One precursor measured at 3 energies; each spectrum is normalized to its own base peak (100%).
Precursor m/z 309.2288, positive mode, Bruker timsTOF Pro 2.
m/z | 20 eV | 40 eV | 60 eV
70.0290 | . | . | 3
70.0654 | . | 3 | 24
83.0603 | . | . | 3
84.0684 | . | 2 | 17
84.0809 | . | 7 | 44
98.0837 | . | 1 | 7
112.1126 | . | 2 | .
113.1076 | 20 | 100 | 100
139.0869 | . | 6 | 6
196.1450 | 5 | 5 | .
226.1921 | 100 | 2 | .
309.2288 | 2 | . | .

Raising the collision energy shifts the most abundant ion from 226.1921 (C12H24N3O+) to 113.1076 (C6H13N2+).
Anyone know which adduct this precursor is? [M+H]+. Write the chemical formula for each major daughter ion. 226.1921 C12H24N3O+, 113.1076 C6H13N2+, 84.0809 C5H10N+, 84.0684 C4H8N2+, 70.0654 C4H8N+. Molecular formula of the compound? C16H28N4O2. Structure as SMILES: C=CCNC(=O)N1CCN(C(C)C(=O)NC2CCCC2)CC1.
